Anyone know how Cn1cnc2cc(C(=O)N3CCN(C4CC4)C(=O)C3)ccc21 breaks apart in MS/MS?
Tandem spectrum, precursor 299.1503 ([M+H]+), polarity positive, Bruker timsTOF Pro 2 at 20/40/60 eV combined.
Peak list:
++ 5-30% at m/z 136.113 271.158.
+++ above 30% of base peak at m/z 116.038 131.062 132.070 159.055 299.150.
CCS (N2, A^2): 191.7
